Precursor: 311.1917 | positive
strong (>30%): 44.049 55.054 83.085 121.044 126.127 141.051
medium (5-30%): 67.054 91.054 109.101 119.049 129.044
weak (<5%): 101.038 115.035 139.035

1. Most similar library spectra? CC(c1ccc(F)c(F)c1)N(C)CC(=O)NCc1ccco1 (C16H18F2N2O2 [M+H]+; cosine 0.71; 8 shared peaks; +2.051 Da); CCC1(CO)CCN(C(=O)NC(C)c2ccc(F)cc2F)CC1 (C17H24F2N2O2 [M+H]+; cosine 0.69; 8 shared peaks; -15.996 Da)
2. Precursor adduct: [M+H]+
3. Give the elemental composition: C17H24F2N2O
4. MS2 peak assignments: 141.051 C8H7F2+; 126.127 C8H16N+; 121.044 C8H6F+; 109.101 C8H13+; 91.054 C7H7+; 83.085 C6H11+; 55.054 C4H7+; 44.049 C2H6N+
5. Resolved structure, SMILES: CC(NC(=O)C(N)CC1CCCCC1)c1ccc(F)c(F)c1
6. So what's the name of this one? 2-amino-3-cyclohexyl-N-[1-(3,4-difluorophenyl)ethyl]propanamide
7. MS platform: Orbitrap ID-X
8. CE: NCE 60
